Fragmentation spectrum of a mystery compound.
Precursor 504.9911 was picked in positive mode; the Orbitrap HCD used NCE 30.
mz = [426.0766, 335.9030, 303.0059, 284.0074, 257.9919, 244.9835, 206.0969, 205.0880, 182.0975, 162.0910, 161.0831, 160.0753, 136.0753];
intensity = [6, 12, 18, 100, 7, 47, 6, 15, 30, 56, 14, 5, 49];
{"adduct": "[M+H]+", "formula": "C22H19Br2FN2O", "name": "P7C3-A20", "smiles": "COc1cccc(NCC(F)Cn2c3ccc(Br)cc3c3cc(Br)ccc32)c1"}
